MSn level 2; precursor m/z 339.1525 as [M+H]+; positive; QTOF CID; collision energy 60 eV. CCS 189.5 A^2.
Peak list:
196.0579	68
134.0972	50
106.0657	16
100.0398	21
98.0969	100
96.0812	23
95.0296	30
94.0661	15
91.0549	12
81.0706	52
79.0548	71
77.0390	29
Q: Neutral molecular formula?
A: C17H20F2N2O3
Q: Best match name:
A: 3-(5-tert-butyl-1,3-oxazol-2-yl)-N-[4-(difluoromethoxy)phenyl]propanamide
Q: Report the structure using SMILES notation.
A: CC(C)(C)c1cnc(CCC(=O)Nc2ccc(OC(F)F)cc2)o1
